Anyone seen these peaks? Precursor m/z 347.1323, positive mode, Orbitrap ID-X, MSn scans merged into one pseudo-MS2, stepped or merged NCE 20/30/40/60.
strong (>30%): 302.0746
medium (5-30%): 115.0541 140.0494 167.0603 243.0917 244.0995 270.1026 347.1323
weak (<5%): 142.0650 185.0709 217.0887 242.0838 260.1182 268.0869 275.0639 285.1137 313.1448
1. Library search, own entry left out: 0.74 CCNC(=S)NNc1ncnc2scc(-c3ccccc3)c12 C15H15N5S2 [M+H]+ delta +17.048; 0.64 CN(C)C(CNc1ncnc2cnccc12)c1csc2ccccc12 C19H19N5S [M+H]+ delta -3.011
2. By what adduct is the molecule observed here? [M+H]+
3. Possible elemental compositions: C20H18N4S (-0.6 ppm), C10H24FN4O4PS (+3.0 ppm), C11H18N6O7 (+3.8 ppm); 40 CHNOPSFCl formulas within 5 ppm
4. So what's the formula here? C20H18N4S
5. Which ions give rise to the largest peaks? 302.0746 C18H12N3S+; 244.0995 C17H12N2+; 243.0917 C17H11N2+; 242.0838 C17H10N2+; 167.0603 C11H7N2+
6. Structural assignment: CCNC(=S)Nc1ccc(-c2nccc3c2[nH]c2ccccc23)cc1
